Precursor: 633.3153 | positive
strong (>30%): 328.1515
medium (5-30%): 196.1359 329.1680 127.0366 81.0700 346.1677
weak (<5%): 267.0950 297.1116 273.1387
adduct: [2M+Na]+
neutral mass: 305.1627
formula: C17H23NO4
precursor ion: C34H46N2NaO8+
smiles: COC1CCCC(CC(=O)Nc2ccc(C(=O)O)c(C)c2)C1
instrument: Bruker timsTOF Pro 2
collision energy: 60 eV
ccs: 250.2
